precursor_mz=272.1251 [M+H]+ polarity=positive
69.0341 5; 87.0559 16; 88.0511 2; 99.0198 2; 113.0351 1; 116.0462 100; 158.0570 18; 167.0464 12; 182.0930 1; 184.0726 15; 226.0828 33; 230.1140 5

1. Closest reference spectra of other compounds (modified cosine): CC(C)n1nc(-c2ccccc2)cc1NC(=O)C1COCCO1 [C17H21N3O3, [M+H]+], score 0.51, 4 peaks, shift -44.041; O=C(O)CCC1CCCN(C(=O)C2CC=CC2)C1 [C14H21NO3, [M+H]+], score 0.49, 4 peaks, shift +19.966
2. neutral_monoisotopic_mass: 271.1168
3. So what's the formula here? C11H17N3O5
4. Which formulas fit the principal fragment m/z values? 230.1140 C9H16N3O4+, 226.0828 C9H12N3O4+, 184.0726 C7H10N3O3+, 167.0464 C7H7N2O3+, 158.0570 C5H8N3O3+, 116.0462 C3H6N3O2+, 87.0559 C3H7N2O+, 69.0341 C4H5O+
5. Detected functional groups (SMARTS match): amide
6. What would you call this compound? rac-N-[(3R,4S)-4-ethoxyoxolan-3-yl]-2-(5-methyl-2-oxo-2,3-dihydro-1,3,4-oxadiazol-3-yl)acetamide
7. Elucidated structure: CCOC1COCC1NC(=O)Cn1nc(C)oc1=O
8. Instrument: Bruker timsTOF Pro 2
9. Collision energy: stepped 20/40/60 eV
